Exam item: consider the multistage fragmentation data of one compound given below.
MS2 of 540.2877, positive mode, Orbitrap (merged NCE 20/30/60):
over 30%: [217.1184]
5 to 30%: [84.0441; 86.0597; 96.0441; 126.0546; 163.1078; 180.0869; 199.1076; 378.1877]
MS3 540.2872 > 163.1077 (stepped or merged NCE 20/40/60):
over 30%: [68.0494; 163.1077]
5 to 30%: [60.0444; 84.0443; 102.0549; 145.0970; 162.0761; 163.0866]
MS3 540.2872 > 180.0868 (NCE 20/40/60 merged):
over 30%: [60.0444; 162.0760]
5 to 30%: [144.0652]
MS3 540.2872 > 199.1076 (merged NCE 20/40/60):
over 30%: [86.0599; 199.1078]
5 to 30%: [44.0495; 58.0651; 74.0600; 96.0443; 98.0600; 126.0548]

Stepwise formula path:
C21H42N5O11+ -(C15H27N3O8)-> C6H15N2O3+
C21H42N5O11+ -(C15H28N4O6)-> C6H14NO5+
C21H42N5O11+ -(C12H27N3O8)-> C9H15N2O3+
{"adduct": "[M+H]+", "formula": "C21H41N5O11", "class": "Organooxygen compounds / Carbohydrates and carbohydrate conjugates", "name": "apramycin", "smiles": "C1(O)C(N)CC(N)C(OC2OC3C(CC2N)OC(OC2OC(CO)C(N)C(O)C2O)C(NC)C3O)C1O"}
